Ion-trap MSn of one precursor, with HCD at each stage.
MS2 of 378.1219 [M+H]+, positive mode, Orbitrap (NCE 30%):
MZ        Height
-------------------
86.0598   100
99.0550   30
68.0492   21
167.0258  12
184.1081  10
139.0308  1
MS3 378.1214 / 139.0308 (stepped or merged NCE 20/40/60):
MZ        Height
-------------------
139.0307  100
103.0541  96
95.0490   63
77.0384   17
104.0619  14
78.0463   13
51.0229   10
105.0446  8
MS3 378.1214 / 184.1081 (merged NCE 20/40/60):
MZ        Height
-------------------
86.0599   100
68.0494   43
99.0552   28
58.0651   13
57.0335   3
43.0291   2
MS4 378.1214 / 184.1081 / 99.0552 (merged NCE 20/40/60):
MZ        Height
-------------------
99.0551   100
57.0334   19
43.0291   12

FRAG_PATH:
C18H21ClN3O4+, minus C10H13N3O4 gives C8H8Cl+
C18H21ClN3O4+, minus C10H7ClO2 gives C8H14N3O2+, minus C4H7NO gives C4H7N2O+
- Based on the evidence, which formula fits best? C18H20ClN3O4
- Propose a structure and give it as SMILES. CCc1nnc(C2CC(O)CN2C(=O)C2COc3ccc(Cl)cc3C2)o1
